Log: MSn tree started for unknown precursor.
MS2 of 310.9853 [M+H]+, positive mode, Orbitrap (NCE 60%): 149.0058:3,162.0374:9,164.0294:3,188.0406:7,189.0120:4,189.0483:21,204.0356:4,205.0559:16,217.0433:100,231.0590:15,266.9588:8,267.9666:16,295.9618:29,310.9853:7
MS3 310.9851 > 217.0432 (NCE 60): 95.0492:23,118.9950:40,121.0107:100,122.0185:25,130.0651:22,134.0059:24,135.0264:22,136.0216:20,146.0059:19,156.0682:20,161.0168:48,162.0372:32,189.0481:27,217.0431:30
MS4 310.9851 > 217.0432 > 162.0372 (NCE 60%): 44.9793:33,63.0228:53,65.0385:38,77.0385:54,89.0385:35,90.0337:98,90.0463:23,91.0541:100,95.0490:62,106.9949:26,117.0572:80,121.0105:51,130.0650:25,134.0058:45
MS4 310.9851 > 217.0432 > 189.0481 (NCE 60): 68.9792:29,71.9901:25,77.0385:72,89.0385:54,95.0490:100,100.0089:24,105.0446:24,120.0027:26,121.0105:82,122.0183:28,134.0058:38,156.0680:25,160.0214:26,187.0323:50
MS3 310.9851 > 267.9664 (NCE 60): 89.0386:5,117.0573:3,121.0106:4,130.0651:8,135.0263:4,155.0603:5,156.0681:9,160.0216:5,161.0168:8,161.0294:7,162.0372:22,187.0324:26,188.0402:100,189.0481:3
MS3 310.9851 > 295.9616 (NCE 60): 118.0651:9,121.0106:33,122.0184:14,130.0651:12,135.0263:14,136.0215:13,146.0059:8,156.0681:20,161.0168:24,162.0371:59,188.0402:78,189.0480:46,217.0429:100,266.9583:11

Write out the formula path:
C12H12BrN2OS+ -(CH3Br)-> C11H9N2OS+ -(C2HNO)-> C9H8NS+
C12H12BrN2OS+ -(CH3Br)-> C11H9N2OS+ -(CO)-> C10H9N2S+
C12H12BrN2OS+ -(C2H3O)-> C10H9BrN2S+
C12H12BrN2OS+ -(CH3)-> C11H9BrN2OS+
- Suggest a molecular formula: C12H11BrN2OS
- Elucidated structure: COc1ccc(C2=CSC3=NCCN23)cc1Br
